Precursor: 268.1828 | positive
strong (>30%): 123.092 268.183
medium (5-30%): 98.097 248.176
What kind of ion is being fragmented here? [M+H]+
Monoisotopic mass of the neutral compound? 267.1747
Formulas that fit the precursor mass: C12H27FNO2P (-3.1 ppm), C14H22FN3O (+3.1 ppm), C13H27ClFNO (-3.7 ppm), C7H19F2N9 (+8.9 ppm), C11H26FN3OS (-9.5 ppm); 10 CHNOPSFCl formulas within 10 ppm
Q: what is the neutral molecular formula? C14H22FN3O
Major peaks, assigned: 248.176 C14H22N3O+; 98.097 C6H12N+
What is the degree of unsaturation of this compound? 5
Annotated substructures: amide; piperidine; pyrazole
Translate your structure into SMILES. Cn1cc(C(C)(C)C(=O)N2CCCC(C)(F)C2)cn1
MS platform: Bruker timsTOF Pro 2
Which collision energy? 20 eV
CCS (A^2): 164.6
